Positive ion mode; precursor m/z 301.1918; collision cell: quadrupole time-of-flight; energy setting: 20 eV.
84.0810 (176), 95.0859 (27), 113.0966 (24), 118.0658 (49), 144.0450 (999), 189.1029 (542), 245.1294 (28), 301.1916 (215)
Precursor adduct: [M+H]+. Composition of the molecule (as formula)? C18H24N2O2. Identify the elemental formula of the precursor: C18H25N2O2+. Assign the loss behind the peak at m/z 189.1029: C7H12O. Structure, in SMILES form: CCN(C(=O)c1ccc2[nH]ccc2c1)C1CCOC(C)(C)C1.
